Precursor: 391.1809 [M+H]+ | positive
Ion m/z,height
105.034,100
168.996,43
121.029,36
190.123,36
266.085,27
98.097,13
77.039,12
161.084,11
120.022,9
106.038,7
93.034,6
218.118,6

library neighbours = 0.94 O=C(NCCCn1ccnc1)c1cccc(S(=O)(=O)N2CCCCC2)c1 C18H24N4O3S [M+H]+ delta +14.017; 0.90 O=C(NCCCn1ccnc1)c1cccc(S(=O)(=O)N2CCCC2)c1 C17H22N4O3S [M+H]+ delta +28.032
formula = C19H26N4O3S
fragments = 266.085 C13H16NO3S+; 168.996 C7H5O3S+; 105.034 C7H5O+; 98.097 C6H12N+; 77.039 C6H5+
diagnostic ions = 105.034 = benzoyl; 77.039 = phenyl
smiles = O=C(NCCCn1ccnc1)c1cccc(S(=O)(=O)N2CCCCCC2)c1
instrument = Bruker timsTOF Pro 2
collision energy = 60 eV
ccs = 189.0
